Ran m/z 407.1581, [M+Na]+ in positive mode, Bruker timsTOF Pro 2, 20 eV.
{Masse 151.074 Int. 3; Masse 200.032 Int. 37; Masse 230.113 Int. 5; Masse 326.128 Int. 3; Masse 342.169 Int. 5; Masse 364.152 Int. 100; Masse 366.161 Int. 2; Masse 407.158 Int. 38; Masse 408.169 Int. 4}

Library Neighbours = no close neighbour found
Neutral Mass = 384.1685
Formula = C21H24N2O5
Fragments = 364.152 C20H23NNaO4+, 342.169 C20H24NO4+, 230.113 C12H17NNaO2+, 200.032 C9H7NNaO3+
Smiles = COc1ccc(CN2C(=O)NC3CC2(C)Oc2c(OC)cccc23)c(OC)c1
